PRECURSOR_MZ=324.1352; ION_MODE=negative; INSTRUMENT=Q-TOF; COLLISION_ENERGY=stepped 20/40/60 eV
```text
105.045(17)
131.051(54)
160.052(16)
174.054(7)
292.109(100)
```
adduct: [M-H]-
neutral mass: 325.1426
formula: C18H19N3O3
precursor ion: C18H18N3O3-
neutral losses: CH4O (methanol) to 292.109
smiles: COC1CC(c2ncc[nH]2)N(C(=O)c2cc3cccc(C)c3o2)C1
